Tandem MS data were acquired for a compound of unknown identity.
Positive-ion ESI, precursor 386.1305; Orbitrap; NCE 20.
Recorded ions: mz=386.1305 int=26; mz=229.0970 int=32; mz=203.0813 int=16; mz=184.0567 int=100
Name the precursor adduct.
[M+H]+
Neutral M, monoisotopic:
385.1238
Assign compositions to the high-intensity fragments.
229.0970 C13H13N2O2+, 203.0813 C11H11N2O2+, 184.0567 C9H8F2NO+
What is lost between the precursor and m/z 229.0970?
C7H5F2NO
Assigned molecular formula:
C20H17F2N3O3
Candidate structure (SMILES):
COc1ccc(-c2ccc(=O)n(CCNC(=O)c3c(F)cccc3F)n2)cc1
